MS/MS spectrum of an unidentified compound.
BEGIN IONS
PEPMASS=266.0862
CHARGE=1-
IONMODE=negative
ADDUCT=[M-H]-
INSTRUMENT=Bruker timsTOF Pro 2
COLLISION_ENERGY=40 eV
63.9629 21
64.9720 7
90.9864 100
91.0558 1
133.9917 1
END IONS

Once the [M-H]- adduct is accounted for, M = 266.0862 + 1.0073 = 267.0935 Da.
Exam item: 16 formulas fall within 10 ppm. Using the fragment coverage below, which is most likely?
C13H17NO3S +2.1 ppm, 100%
C10H18FNO4S -2.2 ppm, 100%
C7H18N5O2PS +6.0 ppm, 99%
Candidate C13H17NO3S preferred (+2.1 ppm, RDBE 6); candidates such as C10H18FNO4S achieve the same coverage only with more heteroatom kinds.
Fragment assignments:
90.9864 C2H3O2S-, loss of C11H13NO
64.9720 HO2S-, loss of C13H15NO
63.9629 O2S-, loss of C13H16NO
Formula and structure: C13H17NO3S; O=C(NCCc1ccccc1)C1CCS(=O)(=O)C1
